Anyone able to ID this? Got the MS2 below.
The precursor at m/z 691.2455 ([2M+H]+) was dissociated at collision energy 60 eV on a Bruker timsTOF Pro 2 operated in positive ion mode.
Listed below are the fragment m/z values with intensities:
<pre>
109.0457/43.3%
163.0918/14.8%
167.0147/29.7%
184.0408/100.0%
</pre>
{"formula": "C19H17F2NO3", "groups": "carboxylic acid, amide, benzene ring, aryl fluoride", "smiles": "O=C(O)c1ccc(C(=O)NC2(Cc3cccc(F)c3)CCC2)c(F)c1"}
